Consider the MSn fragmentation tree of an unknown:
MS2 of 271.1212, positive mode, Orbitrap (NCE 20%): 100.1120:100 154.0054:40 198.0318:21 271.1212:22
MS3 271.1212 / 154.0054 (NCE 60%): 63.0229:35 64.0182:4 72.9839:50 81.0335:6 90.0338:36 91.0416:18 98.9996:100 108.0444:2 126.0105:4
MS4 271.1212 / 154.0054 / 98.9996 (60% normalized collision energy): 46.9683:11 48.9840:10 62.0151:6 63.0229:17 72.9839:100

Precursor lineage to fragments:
C13H20ClN2O2+, minus C6H15NO gives C7H5ClNO+, minus C2HNO gives C5H4Cl+
Fragmented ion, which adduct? [M+H]+
Which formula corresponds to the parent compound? C13H19ClN2O2
So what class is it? Benzoic acids and derivatives
Common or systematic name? Chloroprocaine
Q: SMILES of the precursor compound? CCN(CC)CCOC(=O)c1ccc(N)cc1Cl
